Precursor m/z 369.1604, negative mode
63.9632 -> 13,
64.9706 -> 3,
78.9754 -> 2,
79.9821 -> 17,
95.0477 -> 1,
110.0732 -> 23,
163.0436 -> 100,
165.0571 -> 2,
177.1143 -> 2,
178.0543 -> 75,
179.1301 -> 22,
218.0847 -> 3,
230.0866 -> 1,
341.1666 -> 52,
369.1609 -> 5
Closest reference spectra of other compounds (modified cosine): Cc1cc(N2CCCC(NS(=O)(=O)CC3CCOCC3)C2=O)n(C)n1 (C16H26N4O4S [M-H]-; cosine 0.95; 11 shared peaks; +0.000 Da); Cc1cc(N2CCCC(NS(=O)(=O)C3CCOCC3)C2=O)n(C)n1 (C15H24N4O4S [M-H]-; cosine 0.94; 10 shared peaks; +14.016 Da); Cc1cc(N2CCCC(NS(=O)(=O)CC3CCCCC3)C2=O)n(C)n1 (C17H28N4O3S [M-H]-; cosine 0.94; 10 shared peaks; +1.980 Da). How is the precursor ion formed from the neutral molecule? [M-H]-. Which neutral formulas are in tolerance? C16H26N4O4S (+0.5 ppm), C14H23FN8OS (-6.2 ppm), C16H23FN4O5 (+6.6 ppm); 72 CHNOPSFCl formulas within 10 ppm. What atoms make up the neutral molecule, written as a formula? C16H26N4O4S. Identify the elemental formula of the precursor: C16H25N4O4S-. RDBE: 6. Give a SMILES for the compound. Cc1cc(N2CCCC(NS(=O)(=O)CC3CCCCO3)C2=O)n(C)n1. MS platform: Bruker timsTOF Pro 2. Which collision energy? 40 eV. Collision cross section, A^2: 190.1.
